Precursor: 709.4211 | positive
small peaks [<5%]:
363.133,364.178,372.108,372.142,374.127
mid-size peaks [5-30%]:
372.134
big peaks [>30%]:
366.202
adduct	[2M+Na]+
neutral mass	343.2147
formula	C21H29NO3
fragments	366.202 C21H29NNaO3+
instrument	Bruker timsTOF Pro 2
collision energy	40 eV
ccs	270.9
